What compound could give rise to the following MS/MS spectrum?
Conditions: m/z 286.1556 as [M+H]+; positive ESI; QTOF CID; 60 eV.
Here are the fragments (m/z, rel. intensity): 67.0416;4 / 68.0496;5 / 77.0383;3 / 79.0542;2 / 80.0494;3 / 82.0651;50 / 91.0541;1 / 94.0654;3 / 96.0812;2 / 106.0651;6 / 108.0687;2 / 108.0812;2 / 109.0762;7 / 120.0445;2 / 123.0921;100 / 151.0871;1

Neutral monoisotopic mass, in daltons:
285.1477
Major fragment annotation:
123.0921 C7H11N2+; 109.0762 C6H9N2+; 106.0651 C7H8N+
What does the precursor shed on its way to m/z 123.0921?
C9H9NO2
Characteristic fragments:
77.0383 = phenyl
Determine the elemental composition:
C16H19N3O2
Q: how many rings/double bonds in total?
9
What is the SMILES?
Cc1nn(C)c(C)c1CC(=O)N1CCOc2ccccc21
